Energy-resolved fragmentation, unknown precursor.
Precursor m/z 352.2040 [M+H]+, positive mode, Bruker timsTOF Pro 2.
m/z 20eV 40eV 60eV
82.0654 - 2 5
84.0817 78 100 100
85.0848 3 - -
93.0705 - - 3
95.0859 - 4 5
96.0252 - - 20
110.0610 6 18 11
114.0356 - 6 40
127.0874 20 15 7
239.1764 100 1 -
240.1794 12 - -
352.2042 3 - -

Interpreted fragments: 127.0874 C6H11N2O+, 114.0356 C5H5FNO+, 96.0252 C5H3FN+, 84.0817 C5H10N+. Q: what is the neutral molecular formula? C18H26FN3O3. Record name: N-(2-ethyloxan-4-yl)-4-[(3-fluoropyridin-2-yl)oxy]piperidine-1-carboxamide. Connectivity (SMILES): CCC1CC(NC(=O)N2CCC(Oc3ncccc3F)CC2)CCO1.
